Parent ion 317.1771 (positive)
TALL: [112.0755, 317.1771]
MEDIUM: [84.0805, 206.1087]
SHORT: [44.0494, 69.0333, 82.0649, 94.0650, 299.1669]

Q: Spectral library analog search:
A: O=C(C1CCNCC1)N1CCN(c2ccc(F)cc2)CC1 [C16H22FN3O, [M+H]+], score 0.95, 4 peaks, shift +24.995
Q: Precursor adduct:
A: [M+H]+
Q: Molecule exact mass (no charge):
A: 316.1699
Q: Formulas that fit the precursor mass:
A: C17H21FN4O (-0.4 ppm), C17H29FS2 (+1.1 ppm), C9H25FN6O3S (+1.7 ppm), C16H25FO5 (+3.9 ppm), C10H18F2N10 (+4.5 ppm); 13 CHNOPSFCl formulas within 5 ppm
Q: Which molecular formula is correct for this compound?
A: C17H21FN4O
Q: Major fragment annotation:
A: 206.1087 C11H13FN3+; 112.0755 C6H10NO+; 84.0805 C5H10N+
Q: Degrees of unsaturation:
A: 9
Q: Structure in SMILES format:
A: Cc1cc(C)n(-c2ccc(NC(=O)C3CCN(C)C3)cc2F)n1
Q: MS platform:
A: Orbitrap ID-X
Q: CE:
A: NCE 20
